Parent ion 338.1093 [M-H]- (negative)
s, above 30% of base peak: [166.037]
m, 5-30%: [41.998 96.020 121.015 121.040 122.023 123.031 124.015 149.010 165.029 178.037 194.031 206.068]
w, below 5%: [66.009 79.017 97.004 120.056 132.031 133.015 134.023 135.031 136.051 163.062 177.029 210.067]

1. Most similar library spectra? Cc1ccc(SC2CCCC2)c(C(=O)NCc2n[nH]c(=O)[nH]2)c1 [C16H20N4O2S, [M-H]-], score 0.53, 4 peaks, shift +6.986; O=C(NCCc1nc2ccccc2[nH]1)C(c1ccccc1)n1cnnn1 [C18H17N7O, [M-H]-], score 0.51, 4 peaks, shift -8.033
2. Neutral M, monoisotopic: 339.1179
3. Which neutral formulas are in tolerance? C12H20F2N3O4P (+1.8 ppm), C11H16F3N5O4 (+3.4 ppm), C13H17N5O6 (-3.9 ppm), C7H21ClF2N7O2P (+4.4 ppm); 31 CHNOPSFCl formulas within 5 ppm
4. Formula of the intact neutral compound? C13H17N5O6
5. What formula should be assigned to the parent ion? C13H16N5O6-
6. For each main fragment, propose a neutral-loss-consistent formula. 194.031 C6H4N5O3-, 178.037 C6H4N5O2-, 166.037 C5H4N5O2-, 165.029 C5H3N5O2-, 163.062 C7H7N4O-, 149.010 C5HN4O2-, 132.031 C5H2N5-, 41.998 CNO-
7. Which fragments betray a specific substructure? 41.998 = cyanate
8. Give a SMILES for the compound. C=CCn1c(=O)n(C2OC(CO)C(O)C2O)c2[nH]c(N)nc(=O)c21
9. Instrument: Orbitrap ID-X
10. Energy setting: NCE 60
